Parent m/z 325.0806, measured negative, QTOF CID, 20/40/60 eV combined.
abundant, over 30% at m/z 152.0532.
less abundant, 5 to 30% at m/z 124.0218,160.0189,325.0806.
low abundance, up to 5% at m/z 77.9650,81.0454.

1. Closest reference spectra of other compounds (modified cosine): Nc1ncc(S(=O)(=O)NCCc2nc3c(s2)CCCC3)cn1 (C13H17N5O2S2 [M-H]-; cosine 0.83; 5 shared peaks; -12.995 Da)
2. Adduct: [M-H]-
3. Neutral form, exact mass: 326.0871
4. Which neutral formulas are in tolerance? C13H15F5N2S (+0.8 ppm), C13H18N4O2S2 (+2.3 ppm), C10H14ClF3N6O (+2.8 ppm), C11H15N6O4P (-4.2 ppm); 81 CHNOPSFCl formulas within 10 ppm
5. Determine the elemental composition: C13H18N4O2S2
6. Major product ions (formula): 160.0189 C4H6N3O2S-; 152.0532 C8H10NS-; 124.0218 C6H6NS-
7. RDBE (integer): 7
8. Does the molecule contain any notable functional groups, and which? sulfonamide, pyrazole, thiazole
9. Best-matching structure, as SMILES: Cn1cc(S(=O)(=O)NCCc2nc3c(s2)CCCC3)cn1
